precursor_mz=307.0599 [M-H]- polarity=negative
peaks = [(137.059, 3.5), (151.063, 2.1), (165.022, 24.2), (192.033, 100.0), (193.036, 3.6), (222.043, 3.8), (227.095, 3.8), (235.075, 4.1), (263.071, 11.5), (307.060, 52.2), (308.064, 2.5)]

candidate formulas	C13H13ClN4O3 (-1.4 ppm), C7H16F3N4O2PS (-3.9 ppm), C15H13FO6 (-7.9 ppm); 73 CHNOPSFCl formulas within 10 ppm
formula	C13H13ClN4O3
neutral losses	CO2 (carbon dioxide) to 263.071
smiles	Cc1nn(-c2cccc(Cl)c2)nc1C(=O)NC(C)C(=O)O
instrument	Bruker timsTOF Pro 2
collision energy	20 eV
ccs	180.8
